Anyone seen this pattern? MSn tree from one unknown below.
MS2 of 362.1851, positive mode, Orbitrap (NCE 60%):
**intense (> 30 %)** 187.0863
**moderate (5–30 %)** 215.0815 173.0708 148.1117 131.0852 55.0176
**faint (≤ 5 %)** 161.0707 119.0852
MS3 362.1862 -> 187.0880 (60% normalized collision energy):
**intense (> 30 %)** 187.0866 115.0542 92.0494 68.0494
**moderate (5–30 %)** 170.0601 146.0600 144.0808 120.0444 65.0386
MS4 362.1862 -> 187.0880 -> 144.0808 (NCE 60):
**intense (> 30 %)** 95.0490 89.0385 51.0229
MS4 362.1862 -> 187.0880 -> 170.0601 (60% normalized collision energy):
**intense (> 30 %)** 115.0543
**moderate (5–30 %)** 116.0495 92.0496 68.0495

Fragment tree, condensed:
C22H24N3O2+ -(C11H13NO)-> C11H11N2O+ -(CHNO)-> C10H10N+
C22H24N3O2+ -(C11H13NO)-> C11H11N2O+ -(H3N)-> C11H8NO+
adduct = [M+H]+
formula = C22H23N3O2
smiles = c1ccc2c(c1)C(C)CN(C(=O)CCCc1nc3ccccc3c(=O)[nH]1)C2
